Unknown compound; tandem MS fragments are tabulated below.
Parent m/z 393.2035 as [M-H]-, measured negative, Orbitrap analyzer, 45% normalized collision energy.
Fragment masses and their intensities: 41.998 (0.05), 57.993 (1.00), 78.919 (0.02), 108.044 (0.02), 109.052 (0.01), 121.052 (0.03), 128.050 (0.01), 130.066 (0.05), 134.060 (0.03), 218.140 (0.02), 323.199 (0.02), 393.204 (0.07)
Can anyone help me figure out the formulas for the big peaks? 130.066 C9H8N-, 121.052 C5H5N4-, 57.993 CNO2-, 41.998 CNO-. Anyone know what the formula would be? C21H26N6O2. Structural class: Organoheterocyclic compounds > Indoles and derivatives > N-alkylindoles. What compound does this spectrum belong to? Quisinostat. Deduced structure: Cn1cc(CNCC2CCN(c3ncc(C(=O)NO)cn3)CC2)c2ccccc21.
